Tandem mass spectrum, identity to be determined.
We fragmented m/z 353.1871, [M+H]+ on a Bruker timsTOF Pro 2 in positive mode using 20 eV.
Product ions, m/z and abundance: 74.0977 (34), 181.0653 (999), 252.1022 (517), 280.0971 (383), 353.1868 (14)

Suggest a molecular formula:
C21H24N2O3
Which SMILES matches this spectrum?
CC(NC(=O)C1c2ccccc2Oc2ccccc21)C(=O)NC(C)(C)C
